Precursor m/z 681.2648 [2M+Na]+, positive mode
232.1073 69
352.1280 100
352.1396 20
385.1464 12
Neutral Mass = 329.1376
Formula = C17H19N3O4
Fragments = 232.1073 C12H14N3O2+
Smiles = COc1cnc(C2(NC(=O)c3ccccc3O)CCCC2)[nH]c1=O
Instrument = Bruker timsTOF Pro 2
Collision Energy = 40 eV
Ccs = 254.7
